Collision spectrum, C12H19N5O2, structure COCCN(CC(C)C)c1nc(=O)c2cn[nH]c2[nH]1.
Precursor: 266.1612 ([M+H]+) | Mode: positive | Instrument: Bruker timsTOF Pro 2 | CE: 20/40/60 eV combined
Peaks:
strong (>30%): 178.073 [C7H8N5O+] 234.136 [C11H16N5O+] 266.162 [C12H20N5O2+]
medium (5-30%): 110.035 122.072 134.035 135.031 [C5H3N4O+] 161.046 [C7H5N4O+] 210.099 [C8H12N5O2+]
weak (<5%): 69.045 79.029 136.051
Ion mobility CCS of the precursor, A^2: 159.9
